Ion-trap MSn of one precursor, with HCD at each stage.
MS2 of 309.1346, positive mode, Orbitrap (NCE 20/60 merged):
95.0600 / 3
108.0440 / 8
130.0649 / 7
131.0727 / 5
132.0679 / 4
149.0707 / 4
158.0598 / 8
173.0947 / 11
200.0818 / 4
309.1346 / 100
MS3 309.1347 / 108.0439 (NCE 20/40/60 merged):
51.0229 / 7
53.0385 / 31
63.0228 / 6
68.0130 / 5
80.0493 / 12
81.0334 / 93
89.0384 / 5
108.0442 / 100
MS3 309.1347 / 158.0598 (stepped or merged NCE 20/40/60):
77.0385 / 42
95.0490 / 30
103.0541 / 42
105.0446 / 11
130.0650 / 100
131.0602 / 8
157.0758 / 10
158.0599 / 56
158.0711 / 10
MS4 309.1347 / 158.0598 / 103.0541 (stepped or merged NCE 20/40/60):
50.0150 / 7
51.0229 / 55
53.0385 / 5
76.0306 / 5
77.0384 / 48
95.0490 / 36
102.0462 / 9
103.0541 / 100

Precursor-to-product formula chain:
C17H17N4O2+, minus C11H11N3O gives C6H6NO+
Which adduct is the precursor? [M+H]+. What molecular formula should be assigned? C17H16N4O2. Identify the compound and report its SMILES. Cc1cc(C)n(-c2ccc(C(=O)Nc3ccc(O)cc3)cn2)n1. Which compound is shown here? 6-(3,5-DIMETHYL-1H-PYRAZOL-1-YL)-N-(4-HYDROXYPHENYL)PYRIDINE-3-CARBOXAMIDE.
